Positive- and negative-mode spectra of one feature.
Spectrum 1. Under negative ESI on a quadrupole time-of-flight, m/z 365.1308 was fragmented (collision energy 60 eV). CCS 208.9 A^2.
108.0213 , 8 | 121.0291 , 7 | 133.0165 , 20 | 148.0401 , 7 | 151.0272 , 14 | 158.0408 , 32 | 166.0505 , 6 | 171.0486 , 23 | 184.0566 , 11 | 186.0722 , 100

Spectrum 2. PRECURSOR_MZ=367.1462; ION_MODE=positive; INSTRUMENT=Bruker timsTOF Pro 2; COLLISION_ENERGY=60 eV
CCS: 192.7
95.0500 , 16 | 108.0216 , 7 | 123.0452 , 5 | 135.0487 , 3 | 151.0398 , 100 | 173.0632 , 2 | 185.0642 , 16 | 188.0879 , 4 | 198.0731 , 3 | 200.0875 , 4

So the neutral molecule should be 366.1381 from 365.1308 as [M-H]-; 366.1389 from 367.1462 as [M+H]+.
{"formula": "C21H19FN2O3", "fragments": "from the [M-H]- precursor, 186.0722 C12H9FN-; 184.0566 C12H7FN-; 158.0408 C10H5FN-; 151.0272 C7H5NO3-; 133.0165 C7H3NO2-", "smiles": "c1(F)ccc2c(C3=CCN(C(=O)c4ccc(OC)cc4O)CC3)c[nH]c2c1"}
